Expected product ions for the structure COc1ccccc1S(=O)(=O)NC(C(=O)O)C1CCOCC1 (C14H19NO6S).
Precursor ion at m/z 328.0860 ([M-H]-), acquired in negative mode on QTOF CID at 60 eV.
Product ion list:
over 30%: m/z 107.0375 [C6H5NO-] / 77.0392 [C6H5-]
5 to 30%: m/z 186.0231 [C7H8NO3S-] / 77.9646 [NO2S-] / 78.9732 [HNO2S-] / 153.9965 [C6H4NO2S-] / 93.0335 [C6H5O-] / 79.9811 [H2NO2S-] / 171.0097 / 92.0501 [C6H6N-]
up to 5%: m/z 106.0304 [C6H4NO-]
CCS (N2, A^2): 172.1
